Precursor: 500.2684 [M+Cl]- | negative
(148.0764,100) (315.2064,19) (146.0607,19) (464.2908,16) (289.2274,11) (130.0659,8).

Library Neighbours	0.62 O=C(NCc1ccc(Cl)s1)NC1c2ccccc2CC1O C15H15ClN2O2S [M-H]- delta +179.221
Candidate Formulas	C28H39N3O3 (-0.3 ppm), C21H39N9OS (-1.8 ppm), C18H40FN9O2S (-4.2 ppm); 31 CHNOPSFCl formulas within 5 ppm
Formula	C28H39N3O3
Fragments	464.2908 C28H38N3O3-; 315.2064 C19H27N2O2-; 289.2274 C18H29N2O-; 148.0764 C9H10NO-; 146.0607 C9H8NO-; 130.0659 C9H8N-
Class	Organoheterocyclic compounds > Piperidines > Phenylpiperidines
Smiles	CC(C)C(CN1CCC(C)(c2cccc(O)c2)C(C)C1)NC(=O)C1Cc2ccc(O)cc2CN1
Name	JDTic
Instrument	Orbitrap ID-X
Collision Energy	60% (normalized)
